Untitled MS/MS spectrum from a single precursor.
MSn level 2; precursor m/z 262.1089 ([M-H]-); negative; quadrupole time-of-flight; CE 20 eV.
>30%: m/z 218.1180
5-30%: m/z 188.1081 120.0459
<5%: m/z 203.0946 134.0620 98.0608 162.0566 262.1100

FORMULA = C14H17NO4
SMILES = COc1cc(CNC(=O)C2CC2C)ccc1C(=O)O
